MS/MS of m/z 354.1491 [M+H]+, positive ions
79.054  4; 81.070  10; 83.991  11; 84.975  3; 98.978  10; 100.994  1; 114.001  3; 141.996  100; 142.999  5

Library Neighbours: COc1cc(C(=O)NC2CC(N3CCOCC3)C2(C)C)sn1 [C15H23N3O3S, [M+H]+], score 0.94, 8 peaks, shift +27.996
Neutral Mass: 353.1409
Formula: C16H23N3O4S
Fragments: 141.996 C5H4NO2S+, 98.978 C3HNOS+, 83.991 C3H2NS+, 81.070 C6H9+, 79.054 C6H7+
Smiles: COc1cc(C(=O)NC2CC(NC(=O)C3CCCCC3O)C2)sn1
Instrument: Bruker timsTOF Pro 2
Collision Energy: 60 eV
Ccs: 196.0
